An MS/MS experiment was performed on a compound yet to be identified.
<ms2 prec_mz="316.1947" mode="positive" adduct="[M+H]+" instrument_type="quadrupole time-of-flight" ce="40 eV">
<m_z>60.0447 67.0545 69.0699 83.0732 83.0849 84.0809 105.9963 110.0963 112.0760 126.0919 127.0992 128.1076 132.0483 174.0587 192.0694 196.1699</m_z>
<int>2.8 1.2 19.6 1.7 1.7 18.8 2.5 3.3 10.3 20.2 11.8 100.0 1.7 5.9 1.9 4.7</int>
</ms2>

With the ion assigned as [M+H]+, the free molecule has mass 316.1947 - 1.0073 = 315.1874.
14 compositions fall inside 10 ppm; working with C16H29NO3S (+1.9 ppm; RDBE 3).
Observed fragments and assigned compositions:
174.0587 C7H12NO2S+, loss of C9H18O
128.1076 C7H14NO+, loss of C9H16O2S
127.0992 C7H13NO+, loss of C9H17O2S
126.0919 C7H12NO+, loss of C9H18O2S
112.0760 C6H10NO+, loss of C10H20O2S
84.0809 C5H10N+, loss of C11H20O3S
69.0699 C5H9+, loss of C11H21NO3S
Identified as CC(C)(C)S(=O)(=O)CC(=O)N(C1CCCC1)C1CCCC1 (molecular formula C16H29NO3S).
